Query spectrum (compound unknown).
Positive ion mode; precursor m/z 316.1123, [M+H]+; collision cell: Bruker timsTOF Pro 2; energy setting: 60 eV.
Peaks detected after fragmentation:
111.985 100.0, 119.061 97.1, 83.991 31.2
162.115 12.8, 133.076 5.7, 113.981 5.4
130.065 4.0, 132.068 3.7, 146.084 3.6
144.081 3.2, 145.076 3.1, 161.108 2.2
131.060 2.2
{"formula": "C16H17N3O2S", "groups": "amide, benzene ring, thiazole", "smiles": "c12ccccc1N(C(C)=O)CC(C)CN2C(=O)c1cscn1"}
